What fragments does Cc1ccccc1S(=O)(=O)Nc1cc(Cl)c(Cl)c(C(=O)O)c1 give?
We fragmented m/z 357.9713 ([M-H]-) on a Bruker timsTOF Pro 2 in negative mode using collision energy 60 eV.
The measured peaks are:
STRONG: 87.011, 137.008 [C7H5OS-] | MEDIUM: 159.973 [C6H4Cl2N-], 158.964, 109.012 [C6H5S-], 107.050, 155.017 [C7H7O2S-] | WEAK: 91.056 [C7H7-]
CCS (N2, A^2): 173.1
